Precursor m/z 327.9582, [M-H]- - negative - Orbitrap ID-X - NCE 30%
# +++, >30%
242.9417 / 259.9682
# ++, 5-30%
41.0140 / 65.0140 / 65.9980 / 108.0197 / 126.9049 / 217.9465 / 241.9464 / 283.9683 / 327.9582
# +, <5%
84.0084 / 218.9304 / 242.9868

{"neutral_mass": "328.9661", "precursor_ion": "C10H7IN3O2-", "fragments": "283.9683 C9H7IN3-, 126.9049 I-, 108.0197 C4H2N3O-, 65.0140 C3HN2-", "diagnostic_ions": "126.9049 = iodide", "formula": "C10H8IN3O2", "rdbe": "8", "groups": "aniline nitrogen; benzene ring; pyrimidine", "smiles": "Nc1nc(Oc2ccc(I)cc2)cc(=O)[nH]1", "name": "2-amino-6-(4-iodophenoxy)-4-pyrimidinol"}
